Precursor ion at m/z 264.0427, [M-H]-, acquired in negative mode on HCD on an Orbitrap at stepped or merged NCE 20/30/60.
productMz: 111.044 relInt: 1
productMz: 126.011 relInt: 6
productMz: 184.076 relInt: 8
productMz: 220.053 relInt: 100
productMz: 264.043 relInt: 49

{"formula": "C13H12ClNO3", "precursor_ion": "C13H11ClNO3-", "fragments": "220.053 C12H11ClNO-, 184.076 C12H10NO-, 126.011 C6H5ClN-", "smiles": "O=C(O)c1cc(Cl)cc(NC(=O)C2CC=CC2)c1"}
